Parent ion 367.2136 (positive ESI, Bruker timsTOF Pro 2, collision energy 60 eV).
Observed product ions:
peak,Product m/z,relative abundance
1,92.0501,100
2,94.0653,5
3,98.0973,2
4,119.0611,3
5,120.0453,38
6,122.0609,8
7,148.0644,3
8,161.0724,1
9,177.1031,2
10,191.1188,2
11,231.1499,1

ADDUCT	[M+H]+
FORMULA	C21H26N4O2
SMILES	Cc1cncc(C(=O)N2CC(C)(C)N(C(=O)c3cncc(C)c3)CC2C)c1
